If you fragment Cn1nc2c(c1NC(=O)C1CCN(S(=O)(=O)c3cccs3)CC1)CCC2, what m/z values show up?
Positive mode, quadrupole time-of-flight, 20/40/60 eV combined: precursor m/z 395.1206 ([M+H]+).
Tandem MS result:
(98.991 0.07);(110.072 0.07);(138.103 0.66);(139.101 0.09);(146.958 0.42);(175.984 0.17);(230.031 0.15);(395.121 1.00)
